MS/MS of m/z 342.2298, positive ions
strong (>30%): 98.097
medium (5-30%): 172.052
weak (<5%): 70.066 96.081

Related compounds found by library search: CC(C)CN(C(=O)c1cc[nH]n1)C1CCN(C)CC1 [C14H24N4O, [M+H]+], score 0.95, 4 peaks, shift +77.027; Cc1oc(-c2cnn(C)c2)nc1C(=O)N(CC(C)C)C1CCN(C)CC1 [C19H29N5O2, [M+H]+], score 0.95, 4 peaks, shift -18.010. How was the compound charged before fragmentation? [M+H]+. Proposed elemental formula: C19H27N5O. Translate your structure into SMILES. CC(C)CN(C(=O)c1ncn(-c2ccccc2)n1)C1CCN(C)CC1. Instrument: Bruker timsTOF Pro 2. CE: 40 eV. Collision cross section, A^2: 187.9.
